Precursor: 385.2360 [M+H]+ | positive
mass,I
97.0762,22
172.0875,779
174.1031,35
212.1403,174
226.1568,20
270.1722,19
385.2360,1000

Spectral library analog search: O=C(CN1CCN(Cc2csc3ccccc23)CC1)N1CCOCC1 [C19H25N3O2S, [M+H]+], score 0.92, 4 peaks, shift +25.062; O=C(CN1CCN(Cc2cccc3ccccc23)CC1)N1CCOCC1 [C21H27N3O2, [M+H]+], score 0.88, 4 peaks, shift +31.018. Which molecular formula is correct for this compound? C20H28N6O2. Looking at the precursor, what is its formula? C20H29N6O2+. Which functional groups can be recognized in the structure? amide, tertiary amine, pyridine, piperazine, morpholine, pyrazole. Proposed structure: Cn1cc(CN2CCN(CC(=O)N3CCOCC3)CC2)c(-c2ccncc2)n1. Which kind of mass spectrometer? Bruker timsTOF Pro 2. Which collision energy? 20 eV. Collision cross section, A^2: 194.3.
